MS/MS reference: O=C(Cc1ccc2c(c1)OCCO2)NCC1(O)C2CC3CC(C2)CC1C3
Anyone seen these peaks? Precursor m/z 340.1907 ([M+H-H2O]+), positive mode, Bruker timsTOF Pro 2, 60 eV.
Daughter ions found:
below 5% | 79.0550 [C6H7+]	93.0702 [C7H9+]
5-30% | 77.0390 [C6H5+]	91.0547 [C7H7+]	105.0340 [C7H5O+]	105.0699 [C8H9+]	119.0861 [C9H11+]	121.0650 [C8H9O+]	123.0443 [C7H7O2+]	147.1176 [C11H15+]
above 30% of base peak | 149.0605 [C9H9O2+]	164.1440 [C11H18N+]
Ion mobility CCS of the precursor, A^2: 187.8
